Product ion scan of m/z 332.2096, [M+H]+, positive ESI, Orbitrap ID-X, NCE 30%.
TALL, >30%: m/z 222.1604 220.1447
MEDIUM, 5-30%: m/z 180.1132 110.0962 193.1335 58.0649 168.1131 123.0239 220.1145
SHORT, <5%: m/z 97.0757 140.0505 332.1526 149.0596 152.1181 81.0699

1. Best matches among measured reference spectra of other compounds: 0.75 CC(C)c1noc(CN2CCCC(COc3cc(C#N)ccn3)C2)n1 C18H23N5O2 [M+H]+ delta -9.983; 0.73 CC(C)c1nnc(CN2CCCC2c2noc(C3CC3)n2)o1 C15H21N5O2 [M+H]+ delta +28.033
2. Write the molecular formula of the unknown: C17H25N5O2
3. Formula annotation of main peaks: 58.0649 C3H8N+
4. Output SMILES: C1CCN(Cc2nc(C(C)C)no2)CC1COc1ncc(C)cn1
